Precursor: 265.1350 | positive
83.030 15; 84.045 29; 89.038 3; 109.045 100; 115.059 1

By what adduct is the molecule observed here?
[M+H]+
Empirical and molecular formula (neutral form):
C14H17FN2O2
Interpreted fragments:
109.045 C7H6F+; 84.045 C4H6NO+
Structure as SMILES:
O=C1CCC(C(=O)NCCCc2cccc(F)c2)N1
Instrument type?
Bruker timsTOF Pro 2
Collision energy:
60 eV
Collision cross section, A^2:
155.4
